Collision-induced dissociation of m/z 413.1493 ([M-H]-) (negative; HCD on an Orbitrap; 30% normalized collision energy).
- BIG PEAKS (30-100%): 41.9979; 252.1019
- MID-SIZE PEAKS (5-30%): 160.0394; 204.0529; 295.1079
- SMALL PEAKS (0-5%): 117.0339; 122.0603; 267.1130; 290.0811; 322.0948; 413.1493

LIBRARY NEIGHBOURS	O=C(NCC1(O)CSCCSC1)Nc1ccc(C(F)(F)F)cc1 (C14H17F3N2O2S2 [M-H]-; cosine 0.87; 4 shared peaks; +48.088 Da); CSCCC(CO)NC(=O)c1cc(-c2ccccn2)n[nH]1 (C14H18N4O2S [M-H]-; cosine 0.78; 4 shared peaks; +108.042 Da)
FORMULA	C25H22N2O4
FRAGMENTS	295.1079 C17H15N2O3-, 252.1019 C16H14NO2-, 41.9979 CNO-
DIAGNOSTIC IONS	41.9979 = cyanate
SMILES	c12ccccc1oc(C(=O)NC(Cc1ccccc1)C(=O)Nc1cccc(OC)c1)c2
NAME	EiM08-08779
